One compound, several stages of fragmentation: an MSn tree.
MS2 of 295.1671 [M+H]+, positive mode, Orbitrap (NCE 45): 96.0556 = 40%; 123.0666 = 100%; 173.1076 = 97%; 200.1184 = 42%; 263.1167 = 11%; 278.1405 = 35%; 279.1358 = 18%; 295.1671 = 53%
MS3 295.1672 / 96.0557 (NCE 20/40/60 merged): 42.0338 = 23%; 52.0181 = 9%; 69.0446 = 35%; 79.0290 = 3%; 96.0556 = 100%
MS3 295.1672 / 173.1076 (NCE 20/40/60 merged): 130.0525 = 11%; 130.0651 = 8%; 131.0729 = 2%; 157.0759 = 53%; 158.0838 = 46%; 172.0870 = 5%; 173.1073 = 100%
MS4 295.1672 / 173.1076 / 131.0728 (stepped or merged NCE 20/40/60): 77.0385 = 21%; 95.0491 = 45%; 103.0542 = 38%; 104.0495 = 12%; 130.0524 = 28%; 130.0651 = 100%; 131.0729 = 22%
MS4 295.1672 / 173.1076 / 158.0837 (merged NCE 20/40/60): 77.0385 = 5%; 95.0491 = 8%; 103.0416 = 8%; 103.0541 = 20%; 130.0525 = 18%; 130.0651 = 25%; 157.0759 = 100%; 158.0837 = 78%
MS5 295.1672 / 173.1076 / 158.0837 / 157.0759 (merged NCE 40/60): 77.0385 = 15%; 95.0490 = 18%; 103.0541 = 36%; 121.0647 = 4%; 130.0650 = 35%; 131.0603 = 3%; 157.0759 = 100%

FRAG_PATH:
C16H19N6+, minus C12H13N3 gives C4H6N3+
C16H19N6+, minus C5H6N4 gives C11H13N2+, minus C2H4N gives C9H9N+
C16H19N6+, minus C5H6N4 gives C11H13N2+, minus CH3 gives C10H10N2+, minus H gives C10H9N2+
Neutral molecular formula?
C16H18N6
Best-matching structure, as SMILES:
n1cnc(NCc2nccc(N)n2)c2cc(C(C)C)ccc12
